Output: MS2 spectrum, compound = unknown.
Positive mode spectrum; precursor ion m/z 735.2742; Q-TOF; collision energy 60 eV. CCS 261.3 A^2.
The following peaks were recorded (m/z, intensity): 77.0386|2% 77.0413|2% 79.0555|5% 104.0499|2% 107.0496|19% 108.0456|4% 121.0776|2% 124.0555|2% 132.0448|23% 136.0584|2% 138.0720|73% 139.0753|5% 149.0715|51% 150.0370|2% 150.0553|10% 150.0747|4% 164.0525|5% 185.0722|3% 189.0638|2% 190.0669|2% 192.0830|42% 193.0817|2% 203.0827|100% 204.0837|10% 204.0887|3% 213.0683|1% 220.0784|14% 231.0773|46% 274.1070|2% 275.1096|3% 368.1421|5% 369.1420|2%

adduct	[2M+H]+
formula	C20H18FN3O3
groups	lactam; benzene ring; aryl fluoride
smiles	N1(c2ccc(F)c(C)c2)CC(c2nc(COc3ccccc3)no2)CC1=O
name	1-(4-fluoro-3-methylphenyl)-4-[3-(phenoxymethyl)-1,2,4-oxadiazol-5-yl]pyrrolidin-2-one
